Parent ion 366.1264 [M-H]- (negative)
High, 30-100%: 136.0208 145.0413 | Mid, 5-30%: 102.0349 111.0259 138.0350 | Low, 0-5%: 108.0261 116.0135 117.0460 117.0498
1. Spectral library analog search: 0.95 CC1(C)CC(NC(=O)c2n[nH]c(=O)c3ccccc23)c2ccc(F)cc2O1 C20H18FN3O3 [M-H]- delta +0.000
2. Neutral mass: 367.1332
3. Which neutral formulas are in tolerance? C20H18FN3O3 (+1.2 ppm), C12H17N9O5 (-4.3 ppm), C20H21N3O2S (-4.8 ppm), C18H15F2N7 (-5.5 ppm), C28H17N (-6.6 ppm); 93 CHNOPSFCl formulas within 10 ppm
4. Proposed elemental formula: C20H18FN3O3
5. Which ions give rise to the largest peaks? 136.0208 C7H3FNO-; 117.0460 C7H5N2-; 111.0259 C6H4FO-; 102.0349 C7H4N-
6. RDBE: 13
7. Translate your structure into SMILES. CC1(C)CC(NC(=O)c2n[nH]c(=O)c3ccccc23)c2cc(F)ccc2O1
8. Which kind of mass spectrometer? Bruker timsTOF Pro 2
9. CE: 60 eV
10. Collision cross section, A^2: 194.9
